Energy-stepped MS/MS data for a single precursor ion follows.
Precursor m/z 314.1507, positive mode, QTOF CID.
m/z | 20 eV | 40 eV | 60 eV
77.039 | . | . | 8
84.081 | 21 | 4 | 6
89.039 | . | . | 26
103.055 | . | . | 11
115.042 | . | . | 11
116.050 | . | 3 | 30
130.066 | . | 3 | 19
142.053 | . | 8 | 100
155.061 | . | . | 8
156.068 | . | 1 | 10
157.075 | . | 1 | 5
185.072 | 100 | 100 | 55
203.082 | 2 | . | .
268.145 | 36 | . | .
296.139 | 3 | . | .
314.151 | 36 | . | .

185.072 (C11H9N2O+) dominates at low energy and 142.053 (C9H6N2+) at high energy.
{"adduct": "[M+H]+", "fragments": "268.145 C16H18N3O+, 185.072 C11H9N2O+, 142.053 C9H6N2+, 84.081 C5H10N+", "formula": "C17H19N3O3", "smiles": "Cc1cc(C(=O)N2CCCCC2C(=O)O)nn1-c1ccccc1"}
